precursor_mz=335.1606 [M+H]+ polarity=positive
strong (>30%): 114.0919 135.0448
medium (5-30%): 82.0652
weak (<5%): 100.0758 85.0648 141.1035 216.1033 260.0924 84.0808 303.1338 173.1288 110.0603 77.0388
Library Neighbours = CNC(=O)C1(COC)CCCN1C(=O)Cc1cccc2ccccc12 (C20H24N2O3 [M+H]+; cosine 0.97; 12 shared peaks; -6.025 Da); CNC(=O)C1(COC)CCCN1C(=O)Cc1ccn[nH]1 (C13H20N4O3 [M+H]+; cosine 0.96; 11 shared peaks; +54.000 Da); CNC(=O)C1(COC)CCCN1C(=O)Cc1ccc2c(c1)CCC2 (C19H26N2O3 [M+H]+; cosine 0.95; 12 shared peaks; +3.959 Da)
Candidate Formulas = C17H22N2O5 (+1.4 ppm), C14H23FN2O6 (-2.1 ppm), C18H18N6O (-2.7 ppm), C10H19FN8O4 (+6.0 ppm); 48 CHNOPSFCl formulas within 10 ppm
Formula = C17H22N2O5
Fragments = 135.0448 C8H7O2+, 114.0919 C6H12NO+, 100.0758 C5H10NO+, 82.0652 C5H8N+
Smiles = CNC(=O)C1(COC)CCCN1C(=O)Cc1ccc2c(c1)OCO2
Instrument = Bruker timsTOF Pro 2
Collision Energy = 40 eV
Ccs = 174.9
